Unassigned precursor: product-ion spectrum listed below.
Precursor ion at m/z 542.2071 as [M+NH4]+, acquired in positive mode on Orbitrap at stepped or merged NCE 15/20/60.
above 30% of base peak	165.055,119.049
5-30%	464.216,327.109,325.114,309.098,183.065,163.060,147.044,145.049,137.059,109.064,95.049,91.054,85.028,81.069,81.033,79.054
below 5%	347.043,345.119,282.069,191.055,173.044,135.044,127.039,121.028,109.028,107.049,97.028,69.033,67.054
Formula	C21H32O15
Smiles	C(OC1OC(CO)C(O)C(O)C1O)C1OC(OC2OC=CC3C(O)C4OC4(CO)C23)C(O)C(O)C1O
Name	Rehmannioside A
Reported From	Rehmannia glutinosa
